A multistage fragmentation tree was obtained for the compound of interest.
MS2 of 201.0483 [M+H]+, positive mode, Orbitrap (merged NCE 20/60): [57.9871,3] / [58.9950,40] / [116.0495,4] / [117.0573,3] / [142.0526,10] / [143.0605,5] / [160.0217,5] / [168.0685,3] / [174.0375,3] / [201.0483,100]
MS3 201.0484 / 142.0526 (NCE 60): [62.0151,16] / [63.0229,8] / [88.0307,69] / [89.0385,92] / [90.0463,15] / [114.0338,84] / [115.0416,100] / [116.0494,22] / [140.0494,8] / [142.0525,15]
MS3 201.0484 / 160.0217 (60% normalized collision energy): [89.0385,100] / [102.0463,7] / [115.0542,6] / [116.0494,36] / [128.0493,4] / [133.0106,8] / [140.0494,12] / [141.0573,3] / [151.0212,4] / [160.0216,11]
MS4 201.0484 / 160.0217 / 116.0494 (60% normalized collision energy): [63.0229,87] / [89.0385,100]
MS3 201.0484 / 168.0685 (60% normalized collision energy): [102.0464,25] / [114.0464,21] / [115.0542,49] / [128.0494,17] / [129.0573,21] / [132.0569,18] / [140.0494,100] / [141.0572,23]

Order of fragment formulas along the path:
C11H9N2S+, minus C2H3N gives C9H6NS+, minus CS gives C8H6N+
C11H9N2S+, minus HS gives C11H8N2+
Deduce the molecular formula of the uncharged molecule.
C11H8N2S
What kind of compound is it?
Organoheterocyclic compounds > Indoles and derivatives > Indoles
Translate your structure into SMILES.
c1ccc2c(-c3nccs3)c[nH]c2c1
Compound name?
Camalexin
From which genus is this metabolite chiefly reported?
Arabidopsis
